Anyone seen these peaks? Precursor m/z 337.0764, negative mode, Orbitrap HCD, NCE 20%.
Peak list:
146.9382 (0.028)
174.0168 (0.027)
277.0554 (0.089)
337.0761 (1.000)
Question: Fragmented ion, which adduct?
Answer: [M-H]-
Question: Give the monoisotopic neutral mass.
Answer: 338.0849
Question: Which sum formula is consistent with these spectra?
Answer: C12H18O11
Question: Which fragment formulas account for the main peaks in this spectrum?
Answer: 277.0554 C10H13O9-
Question: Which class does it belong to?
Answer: Lipids and lipid-like molecules > Fatty Acyls > Fatty acyl glycosides
Question: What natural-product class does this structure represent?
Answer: Carbohydrates / Saccharides
Question: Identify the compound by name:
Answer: ascorbyl glucoside
Question: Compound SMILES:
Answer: O=C1OC(C(O)CO)C(O)=C1OC1OC(CO)C(O)C(O)C1O
